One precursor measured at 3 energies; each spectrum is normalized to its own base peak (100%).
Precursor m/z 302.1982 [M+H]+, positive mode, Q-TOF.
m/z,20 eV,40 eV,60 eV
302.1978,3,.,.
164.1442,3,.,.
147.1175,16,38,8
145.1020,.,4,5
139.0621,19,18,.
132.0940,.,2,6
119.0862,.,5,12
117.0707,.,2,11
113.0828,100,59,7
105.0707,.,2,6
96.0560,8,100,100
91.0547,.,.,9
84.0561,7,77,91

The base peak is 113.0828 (C4H9N4+) when the collision energy is low and 96.0560 (C4H6N3+) when it is high.
1. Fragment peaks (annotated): 147.1175 C11H15+; 139.0621 C5H7N4O+; 119.0862 C9H11+; 117.0707 C9H9+; 113.0828 C4H9N4+; 96.0560 C4H6N3+; 84.0561 C3H6N3+
2. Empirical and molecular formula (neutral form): C16H23N5O
3. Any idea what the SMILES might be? Cc1cc(C)c(CCNC(=O)NCc2ncnn2C)c(C)c1
4. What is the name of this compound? 3-[(1-methyl-1H-1,2,4-triazol-5-yl)methyl]-1-[2-(2,4,6-trimethylphenyl)ethyl]urea
